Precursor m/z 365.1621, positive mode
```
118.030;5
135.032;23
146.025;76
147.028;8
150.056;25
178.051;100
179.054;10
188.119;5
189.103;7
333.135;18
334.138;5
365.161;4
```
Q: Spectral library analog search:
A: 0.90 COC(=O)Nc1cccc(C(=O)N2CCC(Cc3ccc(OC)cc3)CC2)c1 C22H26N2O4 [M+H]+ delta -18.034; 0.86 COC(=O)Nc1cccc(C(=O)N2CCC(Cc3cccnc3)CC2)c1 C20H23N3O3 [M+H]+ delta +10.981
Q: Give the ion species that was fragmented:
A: [M+H]+
Q: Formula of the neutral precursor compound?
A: C20H20N4O3
Q: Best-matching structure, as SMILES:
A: COC(=O)Nc1cccc(C(=O)Nc2cc(C)nn2-c2ccc(C)cc2)c1
Q: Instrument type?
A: Bruker timsTOF Pro 2
Q: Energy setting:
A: 40 eV
Q: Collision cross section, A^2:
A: 186.1
